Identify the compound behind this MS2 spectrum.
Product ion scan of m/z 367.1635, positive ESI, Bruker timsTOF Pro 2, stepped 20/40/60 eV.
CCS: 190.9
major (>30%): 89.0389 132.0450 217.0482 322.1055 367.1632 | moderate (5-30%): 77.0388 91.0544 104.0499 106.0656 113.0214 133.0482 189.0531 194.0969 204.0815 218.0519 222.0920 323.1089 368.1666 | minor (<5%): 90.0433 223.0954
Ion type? [M+H]+. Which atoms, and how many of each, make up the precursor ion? C19H22F3N2O2+. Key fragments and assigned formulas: 322.1055 C17H15F3NO2+; 217.0482 C10H8F3O2+; 194.0969 C14H12N+; 189.0531 C9H8F3O+; 132.0450 C8H6NO+; 113.0214 C3H4F3O+; 106.0656 C7H8N+; 89.0389 C7H5+. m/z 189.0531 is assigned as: C9H8F3O+. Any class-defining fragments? 91.0544 = benzyl/tropylium, 77.0388 = phenyl. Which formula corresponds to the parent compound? C19H21F3N2O2. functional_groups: amide, tertiary amine, benzene ring, trifluoromethyl. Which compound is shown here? N-{2-[(dimethylamino)methyl]phenyl}-4-[(2,2,2-trifluoroethoxy)methyl]benzamide. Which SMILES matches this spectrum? CN(C)Cc1ccccc1NC(=O)c1ccc(COCC(F)(F)F)cc1.
